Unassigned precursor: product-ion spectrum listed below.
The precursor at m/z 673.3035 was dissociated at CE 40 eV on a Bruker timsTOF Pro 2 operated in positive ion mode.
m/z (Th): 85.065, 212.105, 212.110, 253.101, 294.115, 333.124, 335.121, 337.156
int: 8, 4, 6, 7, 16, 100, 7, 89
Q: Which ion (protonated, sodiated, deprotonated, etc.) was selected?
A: [2M+H]+
Q: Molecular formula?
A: C17H21FN2O4
Q: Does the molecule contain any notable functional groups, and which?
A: amide, lactam, benzene ring, aryl fluoride
Q: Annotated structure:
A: CN1CC(C(=O)Nc2cc(F)ccc2OCC2CCCO2)CC1=O
